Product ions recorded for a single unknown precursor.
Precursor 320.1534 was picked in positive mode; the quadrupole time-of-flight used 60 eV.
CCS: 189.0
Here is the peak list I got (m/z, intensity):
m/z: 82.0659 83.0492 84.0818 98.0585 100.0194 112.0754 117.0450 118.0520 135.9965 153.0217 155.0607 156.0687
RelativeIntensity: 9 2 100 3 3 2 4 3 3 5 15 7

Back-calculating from [M+H]+, 320.1534 - 1.0073 yields a neutral mass of 319.1461 Da.
formula_candidates=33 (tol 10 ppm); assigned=C17H22ClN3O; error=+3.1 ppm; rdbe=8
Main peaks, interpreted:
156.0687 C10H8N2+, loss of C7H15ClNO
155.0607 C10H7N2+, loss of C7H16ClNO
153.0217 C7H6ClN2+, loss of C10H17NO
117.0450 C7H5N2+, loss of C10H18ClNO
100.0194 C7H2N+, loss of C10H21ClN2O
84.0818 C5H10N+, loss of C12H13ClN2O; tetrahydropyridinium (piperidine type)
82.0659 C5H8N+, loss of C12H15ClN2O
Substructure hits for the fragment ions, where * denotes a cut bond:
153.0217 *Nc1ccc(C#N)c(Cl)c1
117.0450 *Nc1ccc(C#N)c(*)c1
100.0194 *c1ccc(C#N)c(*)c1
84.0818 *C1CCN(*)CC1
Taken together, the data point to CC(C)CC(=O)N1CCC(Nc2ccc(C#N)c(Cl)c2)CC1 (C17H22ClN3O).
